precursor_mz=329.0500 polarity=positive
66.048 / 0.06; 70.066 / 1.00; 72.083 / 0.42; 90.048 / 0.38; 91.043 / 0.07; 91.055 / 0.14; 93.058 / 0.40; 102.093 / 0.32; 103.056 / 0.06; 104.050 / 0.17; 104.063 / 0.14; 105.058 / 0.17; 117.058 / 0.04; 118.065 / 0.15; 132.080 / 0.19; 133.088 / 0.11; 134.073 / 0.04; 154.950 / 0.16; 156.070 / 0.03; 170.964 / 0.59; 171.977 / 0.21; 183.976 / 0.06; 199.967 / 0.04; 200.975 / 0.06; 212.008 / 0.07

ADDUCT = [M+H]+
FORMULA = C13H17BrN2O3
SMILES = CCC(NCC(=O)Nc1ccc(Br)cc1)C(=O)OC
INSTRUMENT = Bruker timsTOF Pro 2
COLLISION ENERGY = 60 eV
CCS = 171.6
